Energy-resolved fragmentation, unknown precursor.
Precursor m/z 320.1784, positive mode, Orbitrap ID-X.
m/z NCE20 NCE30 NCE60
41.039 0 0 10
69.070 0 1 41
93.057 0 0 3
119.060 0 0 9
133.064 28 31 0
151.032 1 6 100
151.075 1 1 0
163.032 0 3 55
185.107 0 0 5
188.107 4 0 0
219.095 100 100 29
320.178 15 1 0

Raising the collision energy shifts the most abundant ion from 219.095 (C12H15N2S+) to 151.032 (C7H7N2S+).
1. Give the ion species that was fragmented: [M+H]+
2. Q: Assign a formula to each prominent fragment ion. 219.095 C12H15N2S+; 163.032 C8H7N2S+; 151.032 C7H7N2S+; 69.070 C5H9+; 41.039 C3H5+
3. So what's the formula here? C17H25N3OS
4. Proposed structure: CCCCC(=O)NC(=S)Nc1ccccc1N1CCCCC1
